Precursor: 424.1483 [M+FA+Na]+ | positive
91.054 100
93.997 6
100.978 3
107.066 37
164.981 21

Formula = C19H21N3O4
Smiles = O=C1CC(C(=O)N2CC(c3cc(CO)on3)C2)CN1Cc1ccccc1
Name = 1-benzyl-4-{3-[5-(hydroxymethyl)-1,2-oxazol-3-yl]azetidine-1-carbonyl}pyrrolidin-2-one
Instrument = Bruker timsTOF Pro 2
Collision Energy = 60 eV
Ccs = 195.0
